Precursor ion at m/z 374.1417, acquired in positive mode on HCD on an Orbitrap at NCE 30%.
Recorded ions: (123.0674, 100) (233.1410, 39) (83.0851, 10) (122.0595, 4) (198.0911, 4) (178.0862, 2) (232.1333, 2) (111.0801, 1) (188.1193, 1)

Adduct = [M+H]+
Formula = C20H23NO4S
Fragments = 233.1410 C14H19NO2+, 198.0911 C13H12NO+, 123.0674 C7H9NO+, 122.0595 C7H8NO+, 83.0851 C6H11+
Smiles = COc1ccc(N(C(=O)C2CCCCC2)S(=O)(=O)c2ccccc2)cc1
Name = N-(cyclohexylcarbonyl)-N-(4-methoxyphenyl)benzenesulfonamide
